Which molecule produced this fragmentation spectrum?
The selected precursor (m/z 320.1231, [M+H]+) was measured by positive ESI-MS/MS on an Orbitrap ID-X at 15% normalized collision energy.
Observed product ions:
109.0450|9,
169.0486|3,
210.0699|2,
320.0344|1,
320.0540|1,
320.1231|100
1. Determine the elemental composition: C16H18FN3OS
2. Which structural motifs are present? aniline nitrogen; thioether; benzene ring; pyrimidine; aryl fluoride
3. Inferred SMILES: Cc1cc(=O)n(Cc2cccc(F)c2)c(N2CCSCC2)n1
